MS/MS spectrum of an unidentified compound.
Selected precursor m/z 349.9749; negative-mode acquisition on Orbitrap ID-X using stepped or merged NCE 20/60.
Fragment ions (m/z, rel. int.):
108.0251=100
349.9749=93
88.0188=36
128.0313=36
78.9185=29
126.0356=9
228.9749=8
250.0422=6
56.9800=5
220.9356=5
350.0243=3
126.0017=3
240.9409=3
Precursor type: [M-H]-
Looking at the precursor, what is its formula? C14H7BrF2N3O-
Determine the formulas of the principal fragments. 250.0422 C14H5FN3O-; 220.9356 C8H2BrN2O-; 128.0313 C6H4F2N-; 108.0251 C6H3FN-; 88.0188 C6H2N-; 78.9185 Br-
The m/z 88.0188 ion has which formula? C6H2N-
Neutral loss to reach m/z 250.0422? BrFH2
Q: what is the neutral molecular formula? C14H8BrF2N3O
Which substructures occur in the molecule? ketone, aniline nitrogen, benzene ring, pyridine, aryl fluoride, aryl bromide
Best-matching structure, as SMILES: c1(F)c(N)ccc(F)c1C(=O)c1c[nH]c2ncc(Br)cc12
